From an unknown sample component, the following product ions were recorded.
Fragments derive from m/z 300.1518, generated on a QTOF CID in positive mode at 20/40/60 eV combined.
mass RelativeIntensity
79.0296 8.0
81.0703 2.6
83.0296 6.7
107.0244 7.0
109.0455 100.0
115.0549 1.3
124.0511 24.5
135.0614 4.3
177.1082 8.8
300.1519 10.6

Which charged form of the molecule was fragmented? [M+H]+. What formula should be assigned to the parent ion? C17H19FN3O+. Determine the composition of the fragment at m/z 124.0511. C5H6N3O+. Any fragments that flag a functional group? 109.0455 = fluorobenzyl. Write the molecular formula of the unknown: C17H18FN3O. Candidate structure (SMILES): O=C(NCC1(c2ccc(F)cc2)CCCC1)c1cnccn1.
